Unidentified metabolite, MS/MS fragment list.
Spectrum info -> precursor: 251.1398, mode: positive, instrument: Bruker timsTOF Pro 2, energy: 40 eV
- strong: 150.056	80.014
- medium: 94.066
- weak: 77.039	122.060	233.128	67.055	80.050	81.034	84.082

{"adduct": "[M+H]+", "formula": "C13H18N2O3", "smiles": "CC1(O)CCN(C(=O)c2onc3c2CCCC3)C1"}
